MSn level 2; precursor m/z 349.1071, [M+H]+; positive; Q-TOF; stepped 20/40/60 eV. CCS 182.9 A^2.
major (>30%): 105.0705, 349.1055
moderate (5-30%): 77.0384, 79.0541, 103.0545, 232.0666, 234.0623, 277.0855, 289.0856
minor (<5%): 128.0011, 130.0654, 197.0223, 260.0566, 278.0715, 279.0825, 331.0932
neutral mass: 348.0989
candidate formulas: C16H17ClN4O3 (+2.6 ppm), C11H17FN6O4S (-5.1 ppm), C12H21N4O4PS (-6.6 ppm), C10H24N2O7S2 (-7.7 ppm); 108 CHNOPSFCl formulas within 10 ppm
formula: C16H17ClN4O3
fragments: 289.0856 C14H14ClN4O+, 277.0855 C13H14ClN4O+, 105.0705 C8H9+, 103.0545 C8H7+, 79.0541 C6H7+, 77.0384 C6H5+
smiles: O=C(O)CCNC(=O)c1nc(NCCc2ccccc2)ncc1Cl
name: 3-({5-chloro-2-[(2-phenylethyl)amino]pyrimidin-4-yl}formamido)propanoic acid
